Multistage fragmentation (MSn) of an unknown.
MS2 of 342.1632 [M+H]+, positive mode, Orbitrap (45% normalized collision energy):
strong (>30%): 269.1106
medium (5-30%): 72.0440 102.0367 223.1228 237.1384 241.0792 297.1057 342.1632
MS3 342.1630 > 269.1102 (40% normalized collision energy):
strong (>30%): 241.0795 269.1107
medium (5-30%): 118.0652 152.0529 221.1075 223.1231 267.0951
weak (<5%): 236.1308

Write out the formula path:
C19H24N3OS+ -(C3H7NO)-> C16H17N2S+
FORMULA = C19H23N3OS
SMILES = CN(C)C(=O)CSc1nc(-c2cccc(C)c2)nc2c1CCCC2
